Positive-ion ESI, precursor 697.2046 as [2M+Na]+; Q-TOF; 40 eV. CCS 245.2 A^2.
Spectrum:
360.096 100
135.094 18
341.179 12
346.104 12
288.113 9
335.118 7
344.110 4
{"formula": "C13H18F3N3O2S", "precursor_ion": "C26H36F6N6NaO4S2+", "smiles": "CC1(C)CC(NC(=O)NCc2nc(C(F)(F)F)cs2)CCO1"}
